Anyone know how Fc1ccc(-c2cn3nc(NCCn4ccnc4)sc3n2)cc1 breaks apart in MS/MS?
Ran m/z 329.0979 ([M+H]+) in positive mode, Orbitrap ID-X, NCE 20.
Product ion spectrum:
        mz       Int. Annotation
  329.0974        100 C15H14FN6S+
  261.0602         64 C12H10FN4S+
  137.0819         56
   69.0445         33    C3H5N2+
   82.0523         14    C4H6N2+
  189.0694         10
  136.0741         10
  202.0773         10
   71.9900          8
  270.1147          8
  135.0663          5
  193.0229          4
  195.0385          4
  140.0274          2
